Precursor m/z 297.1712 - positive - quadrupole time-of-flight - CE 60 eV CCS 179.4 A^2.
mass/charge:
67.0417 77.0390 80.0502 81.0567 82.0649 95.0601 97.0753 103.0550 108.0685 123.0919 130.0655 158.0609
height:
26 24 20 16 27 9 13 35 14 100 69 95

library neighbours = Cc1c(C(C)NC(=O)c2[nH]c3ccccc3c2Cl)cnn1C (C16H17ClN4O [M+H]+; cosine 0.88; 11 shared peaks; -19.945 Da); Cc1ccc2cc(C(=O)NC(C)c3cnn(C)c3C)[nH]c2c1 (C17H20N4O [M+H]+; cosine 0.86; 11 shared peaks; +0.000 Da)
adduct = [M+H]+
neutral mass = 296.1637
formula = C17H20N4O
fragments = 158.0609 C10H8NO+; 130.0655 C9H8N+; 123.0919 C7H11N2+; 80.0502 C5H6N+; 77.0390 C6H5+
smiles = Cc1c(C(C)NC(=O)c2cn(C)c3ccccc23)cnn1C
